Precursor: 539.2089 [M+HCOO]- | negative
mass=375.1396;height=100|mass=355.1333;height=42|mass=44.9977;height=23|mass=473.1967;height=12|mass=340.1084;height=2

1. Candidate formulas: C29H31FO6 (+0.5 ppm), C25H36ClN2O4P (+1.2 ppm), C26H32F2O7 (-1.8 ppm), C17H34F4N6O2S2 (-2.8 ppm), C18H38F3N4O2PS2 (-3.8 ppm); 148 CHNOPSFCl formulas within 5 ppm
2. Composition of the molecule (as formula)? C26H32F2O7
3. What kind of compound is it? Pregnane steroids
4. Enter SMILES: C12(C)CC(O)C3(F)C(CC(F)C4=CC(=O)C=CC43C)C1CC1OC(C)(C)OC12C(=O)COC(C)=O
5. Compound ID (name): fluocinonide
6. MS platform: Orbitrap ID-X
7. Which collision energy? 30% (normalized)
